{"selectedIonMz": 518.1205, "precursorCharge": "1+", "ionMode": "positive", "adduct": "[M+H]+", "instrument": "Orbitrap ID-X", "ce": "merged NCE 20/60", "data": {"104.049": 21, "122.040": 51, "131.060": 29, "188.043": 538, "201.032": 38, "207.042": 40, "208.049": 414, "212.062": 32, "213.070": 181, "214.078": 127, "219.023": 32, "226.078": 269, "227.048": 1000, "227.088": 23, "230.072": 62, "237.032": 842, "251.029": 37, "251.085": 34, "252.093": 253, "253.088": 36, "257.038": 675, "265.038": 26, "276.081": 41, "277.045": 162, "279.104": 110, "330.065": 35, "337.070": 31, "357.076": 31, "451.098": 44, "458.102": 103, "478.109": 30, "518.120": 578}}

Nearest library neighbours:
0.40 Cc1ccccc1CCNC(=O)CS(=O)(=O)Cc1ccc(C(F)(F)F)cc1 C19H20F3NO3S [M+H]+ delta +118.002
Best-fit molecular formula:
C25H14F7N5
What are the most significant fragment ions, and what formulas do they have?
458.102 C25H12F4N5+, 337.070 C18H8F3N4+, 226.078 C13H9FN3+, 214.078 C12H9FN3+, 212.062 C12H7FN3+
What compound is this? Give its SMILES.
FC(F)(F)c1cc(C(F)(F)F)ccc1-c1ccc(Cn2ccc3nc(-c4ccccc4F)nc-3c2)nn1
Library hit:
Tegobuvir
